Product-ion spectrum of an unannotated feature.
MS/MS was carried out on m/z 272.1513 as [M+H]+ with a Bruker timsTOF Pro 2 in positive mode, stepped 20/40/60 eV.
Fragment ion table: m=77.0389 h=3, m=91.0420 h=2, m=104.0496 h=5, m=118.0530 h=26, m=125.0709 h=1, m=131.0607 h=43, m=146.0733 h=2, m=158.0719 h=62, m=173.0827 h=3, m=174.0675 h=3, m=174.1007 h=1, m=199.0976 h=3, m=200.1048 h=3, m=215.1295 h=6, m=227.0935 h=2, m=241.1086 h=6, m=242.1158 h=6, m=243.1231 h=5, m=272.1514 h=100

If [M+H]+ is correct, the neutral compound is 272.1513 - 1.0073 = 271.1440 Da.
Neutral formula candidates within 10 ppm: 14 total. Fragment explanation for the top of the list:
C11H18FN5O2 -1.6 ppm, 31%
C14H17N5O +2.6 ppm, 99%
C12H22N3O2P -3.5 ppm, 25%
C9H17F4N5 +7.4 ppm, 30%
Record: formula C14H17N5O; mass accuracy +2.6 ppm; RDBE 9; chosen by fragment support.
With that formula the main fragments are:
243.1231 C13H15N4O+, loss of CH3N
242.1158 C13H14N4O+, loss of CH4N
241.1086 C13H13N4O+, loss of CH5N
215.1295 C12H15N4+, loss of C2H3NO
173.0827 C9H9N4+, loss of C5H9NO
131.0607 C8H7N2+, loss of C6H11N3O
118.0530 C7H6N2+, loss of C7H12N3O
77.0389 C6H5+, loss of C8H13N5O; phenyl
Result: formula C14H17N5O, SMILES CC(C)(CN)c1nc(Cn2cnc3ccccc32)no1
